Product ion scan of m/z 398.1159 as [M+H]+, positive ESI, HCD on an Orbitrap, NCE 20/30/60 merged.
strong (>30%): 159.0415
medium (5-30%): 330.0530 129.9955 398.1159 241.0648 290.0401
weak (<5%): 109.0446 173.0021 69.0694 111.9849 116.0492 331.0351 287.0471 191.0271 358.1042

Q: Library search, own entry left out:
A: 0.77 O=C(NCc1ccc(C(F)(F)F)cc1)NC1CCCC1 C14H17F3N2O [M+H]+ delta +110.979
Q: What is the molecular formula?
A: C18H18F3N3O2S
Q: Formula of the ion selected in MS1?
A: C18H19F3N3O2S+
Q: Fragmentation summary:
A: 330.0530 C13H11F3N3O2S+; 290.0401 C13H9FN3O2S+; 159.0415 C8H6F3+; 111.9849 C4H2NOS+; 109.0446 C7H6F+; 69.0694 C5H9+
Q: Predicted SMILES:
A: O=C(NCc1cccc(C(F)(F)F)c1)c1csc(C(=O)NC2CCCC2)n1
Q: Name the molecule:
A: N2-CYCLOPENTYL-N4-{[3-(TRIFLUOROMETHYL)PHENYL]METHYL}-1,3-THIAZOLE-2,4-DICARBOXAMIDE
